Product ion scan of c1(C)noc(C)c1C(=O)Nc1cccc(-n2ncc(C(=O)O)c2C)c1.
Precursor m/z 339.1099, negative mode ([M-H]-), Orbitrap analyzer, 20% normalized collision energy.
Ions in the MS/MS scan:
s (30-100%): 339.1089
m (5-30%): 96.0449	295.1193
w (0-5%): 172.0873	216.0770	253.1087
